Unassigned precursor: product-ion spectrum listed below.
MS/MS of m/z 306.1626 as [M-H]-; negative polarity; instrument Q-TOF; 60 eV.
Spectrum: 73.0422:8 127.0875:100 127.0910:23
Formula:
C16H22FN3O2
Common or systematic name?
N-(cyclopropylmethyl)-2-({[1-(3-fluoro-4-methylphenyl)ethyl]carbamoyl}amino)acetamide
Identify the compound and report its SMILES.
Cc1ccc(C(C)NC(=O)NCC(=O)NCC2CC2)cc1F
